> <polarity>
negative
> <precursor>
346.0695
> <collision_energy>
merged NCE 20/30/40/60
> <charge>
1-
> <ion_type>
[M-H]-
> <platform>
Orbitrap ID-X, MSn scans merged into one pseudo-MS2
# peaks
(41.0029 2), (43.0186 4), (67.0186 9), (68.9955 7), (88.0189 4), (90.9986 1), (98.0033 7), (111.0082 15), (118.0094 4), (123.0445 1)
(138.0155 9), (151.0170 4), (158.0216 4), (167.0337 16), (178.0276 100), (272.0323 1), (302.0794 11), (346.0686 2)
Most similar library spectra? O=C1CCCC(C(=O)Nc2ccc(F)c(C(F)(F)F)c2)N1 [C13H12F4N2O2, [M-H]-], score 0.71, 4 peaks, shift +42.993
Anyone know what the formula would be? C15H13F4NO4
Elemental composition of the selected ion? C15H12F4NO4-
Annotated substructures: carboxylic acid, amide, benzene ring, trifluoromethyl, aryl fluoride
Identify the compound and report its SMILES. C1(C(=O)Nc2ccc(F)c(C(F)(F)F)c2)C2CCC(O2)C1C(=O)O
